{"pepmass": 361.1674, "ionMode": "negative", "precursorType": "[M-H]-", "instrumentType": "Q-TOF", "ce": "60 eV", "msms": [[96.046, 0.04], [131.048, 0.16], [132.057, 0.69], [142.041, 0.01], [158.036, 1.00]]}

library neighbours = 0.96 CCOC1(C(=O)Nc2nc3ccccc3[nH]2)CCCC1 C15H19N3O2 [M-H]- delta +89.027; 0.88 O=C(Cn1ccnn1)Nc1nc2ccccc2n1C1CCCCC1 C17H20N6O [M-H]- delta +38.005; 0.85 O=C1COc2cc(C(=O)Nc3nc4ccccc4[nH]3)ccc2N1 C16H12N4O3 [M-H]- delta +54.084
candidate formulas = C21H22N4O2 (+1.1 ppm), C16H25F3N4S (-1.5 ppm), C9H25F2N8O3P (-2.4 ppm); 66 CHNOPSFCl formulas within 10 ppm
formula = C21H22N4O2
smiles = CC(c1ccccc1)n1c(NC(=O)C2CCCC(=O)N2)nc2ccccc21
